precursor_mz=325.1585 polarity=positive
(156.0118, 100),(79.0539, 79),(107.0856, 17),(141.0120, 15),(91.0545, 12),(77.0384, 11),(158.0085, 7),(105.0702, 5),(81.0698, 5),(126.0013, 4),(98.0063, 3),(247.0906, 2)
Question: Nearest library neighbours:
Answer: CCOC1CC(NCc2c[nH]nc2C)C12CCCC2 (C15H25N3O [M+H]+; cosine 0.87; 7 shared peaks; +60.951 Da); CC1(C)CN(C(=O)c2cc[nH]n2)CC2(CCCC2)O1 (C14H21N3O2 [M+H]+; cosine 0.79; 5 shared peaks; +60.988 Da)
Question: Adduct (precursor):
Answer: [M+H]+
Question: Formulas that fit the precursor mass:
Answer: C16H24N2O3S (+1.4 ppm), C16H22ClFN4 (-1.5 ppm), C15H26ClFO4 (+2.6 ppm), C19H20F4 (+3.4 ppm), C17H17FN6 (+4.2 ppm); 40 CHNOPSFCl formulas within 10 ppm
Question: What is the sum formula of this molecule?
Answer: C16H24N2O3S
Question: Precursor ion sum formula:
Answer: C16H25N2O3S+
Question: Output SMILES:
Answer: CCOC1CC(NC(=O)c2csc(COC)n2)C12CCCC2
Question: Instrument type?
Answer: Bruker timsTOF Pro 2
Question: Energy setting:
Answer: 40 eV
Question: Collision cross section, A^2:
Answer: 178.8
